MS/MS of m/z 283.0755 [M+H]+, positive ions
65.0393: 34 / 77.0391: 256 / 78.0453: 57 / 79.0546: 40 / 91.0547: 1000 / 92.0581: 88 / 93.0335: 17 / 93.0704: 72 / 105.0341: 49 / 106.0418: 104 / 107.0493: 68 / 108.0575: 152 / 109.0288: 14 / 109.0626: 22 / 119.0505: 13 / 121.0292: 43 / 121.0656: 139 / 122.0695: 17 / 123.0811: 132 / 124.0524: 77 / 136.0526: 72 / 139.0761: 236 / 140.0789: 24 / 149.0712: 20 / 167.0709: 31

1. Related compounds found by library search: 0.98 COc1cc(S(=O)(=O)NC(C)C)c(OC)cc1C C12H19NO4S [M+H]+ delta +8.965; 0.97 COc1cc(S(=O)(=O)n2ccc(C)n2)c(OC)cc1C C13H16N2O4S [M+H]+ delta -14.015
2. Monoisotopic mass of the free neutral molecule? 282.0674
3. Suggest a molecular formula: C12H14N2O4S
4. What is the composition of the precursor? C12H15N2O4S+
5. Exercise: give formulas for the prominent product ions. 139.0761 C8H11O2+; 121.0656 C8H9O+; 108.0575 C7H8O+; 91.0547 C7H7+; 77.0391 C6H5+
6. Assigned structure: COc1cc(S(=O)(=O)n2ccnc2)c(OC)cc1C
7. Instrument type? Bruker timsTOF Pro 2
8. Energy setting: 40 eV
9. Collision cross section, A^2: 161.7
